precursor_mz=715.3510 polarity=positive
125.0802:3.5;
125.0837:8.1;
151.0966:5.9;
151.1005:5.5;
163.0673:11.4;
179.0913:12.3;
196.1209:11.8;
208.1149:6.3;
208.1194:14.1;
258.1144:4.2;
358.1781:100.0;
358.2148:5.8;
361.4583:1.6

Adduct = [2M+H]+
Formula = C17H20FN7O
Smiles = Cc1nnc2n1CC(C(=O)NCCc1nc3cc(F)ccc3[nH]1)N(C)C2
Instrument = Bruker timsTOF Pro 2
Collision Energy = 60 eV
Ccs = 256.2
